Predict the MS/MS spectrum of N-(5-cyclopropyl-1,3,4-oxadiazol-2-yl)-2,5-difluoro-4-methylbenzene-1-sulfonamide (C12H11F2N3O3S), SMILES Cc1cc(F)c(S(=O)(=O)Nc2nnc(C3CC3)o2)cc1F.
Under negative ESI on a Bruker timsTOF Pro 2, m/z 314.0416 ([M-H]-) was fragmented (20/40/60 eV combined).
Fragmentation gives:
87.0231 3 C7H3-
103.9680 2
107.0298 57 C7H4F-
127.0362 100 C7H5F2-
163.0313 13
164.0389 10
166.0344 2
167.0425 8
190.9989 59 C7H5F2O2S-
228.0016 30
231.0049 64
246.0685 6
294.0353 14 C12H9FN3O3S-
314.0420 39 C12H10F2N3O3S-
